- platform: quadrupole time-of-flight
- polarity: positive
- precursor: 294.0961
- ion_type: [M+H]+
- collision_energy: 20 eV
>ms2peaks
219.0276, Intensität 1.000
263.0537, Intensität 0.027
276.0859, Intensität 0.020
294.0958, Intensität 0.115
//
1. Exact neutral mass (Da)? 293.0886
2. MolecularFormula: C15H16FNO2S
3. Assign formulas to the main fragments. 219.0276 C12H8FOS+
4. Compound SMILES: Cc1cc(C(=O)N(C)CCO)sc1-c1ccc(F)cc1
